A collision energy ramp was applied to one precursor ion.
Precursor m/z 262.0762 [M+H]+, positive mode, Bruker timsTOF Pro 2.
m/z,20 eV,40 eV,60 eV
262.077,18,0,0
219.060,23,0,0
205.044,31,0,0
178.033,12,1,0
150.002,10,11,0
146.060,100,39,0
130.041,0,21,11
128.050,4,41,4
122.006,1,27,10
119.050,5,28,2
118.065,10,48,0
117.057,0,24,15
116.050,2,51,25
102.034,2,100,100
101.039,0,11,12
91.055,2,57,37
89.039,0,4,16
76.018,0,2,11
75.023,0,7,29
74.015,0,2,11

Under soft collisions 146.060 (C9H8NO+) leads; under hard collisions 102.034 (C7H4N+) leads.
fragments	178.033 C9H8NOS+; 146.060 C9H8NO+; 128.050 C9H6N+; 119.050 C8H7O+; 118.065 C8H8N+; 117.057 C8H7N+; 116.050 C8H6N+; 102.034 C7H4N+
formula	C11H11N5OS
smiles	n1(C)nnnc1SCCOc1ccc(C#N)cc1
name	4-{2-[(1-methyl-1H-1,2,3,4-tetrazol-5-yl)sulfanyl]ethoxy}benzonitrile
